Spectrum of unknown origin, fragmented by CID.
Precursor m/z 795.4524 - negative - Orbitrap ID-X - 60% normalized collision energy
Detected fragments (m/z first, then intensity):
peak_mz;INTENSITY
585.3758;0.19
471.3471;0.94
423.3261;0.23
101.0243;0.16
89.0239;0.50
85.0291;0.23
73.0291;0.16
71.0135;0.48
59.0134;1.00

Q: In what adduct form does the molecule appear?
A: [M+HCOO]-
Q: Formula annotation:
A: C41H66O12
Q: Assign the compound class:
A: Lipids and lipid-like molecules > Prenol lipids > Triterpenoids
Q: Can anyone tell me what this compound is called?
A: alpha-Hederin
Q: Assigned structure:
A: CC1OC(OC2C(OC3CCC4(C)C(CCC5(C)C4CC=C4C6CC(C)(C)CCC6(C(=O)O)CCC45C)C3(C)CO)OCC(O)C2O)C(O)C(O)C1O
